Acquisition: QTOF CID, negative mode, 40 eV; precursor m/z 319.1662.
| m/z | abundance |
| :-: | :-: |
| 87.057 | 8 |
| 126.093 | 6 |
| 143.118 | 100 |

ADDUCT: [M-H]-
FORMULA: C17H24N2O4
SMILES: C(CC(=O)NC(C)C(=O)NC(C)(C)C)c1ccc(C(=O)O)cc1
